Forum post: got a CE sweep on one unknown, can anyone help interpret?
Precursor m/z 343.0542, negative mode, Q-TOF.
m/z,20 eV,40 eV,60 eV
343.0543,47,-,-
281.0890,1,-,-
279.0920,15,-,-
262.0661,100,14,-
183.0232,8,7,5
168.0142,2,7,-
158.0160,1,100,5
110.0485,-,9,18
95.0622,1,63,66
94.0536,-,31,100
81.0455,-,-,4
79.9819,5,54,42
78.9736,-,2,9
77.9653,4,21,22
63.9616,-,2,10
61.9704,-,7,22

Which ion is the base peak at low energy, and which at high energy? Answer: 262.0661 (C12H12N3O2S-) and 94.0536 (C5H6N2-), respectively.
ADDUCT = [M-H]-
FRAGMENTS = 262.0661 C12H12N3O2S-; 158.0160 C5H6N2O2S-; 95.0622 C5H7N2-; 94.0536 C5H6N2-; 79.9819 H2NO2S-; 77.9653 NO2S-; 63.9616 O2S-; 61.9704 NOS-
FORMULA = C12H16N4O4S2
SMILES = Cc1n[nH]c(C)c1S(=O)(=O)Nc1ccc(CS(N)(=O)=O)cc1
NAME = 3,5-dimethyl-N-[4-(sulfamoylmethyl)phenyl]-1H-pyrazole-4-sulfonamide
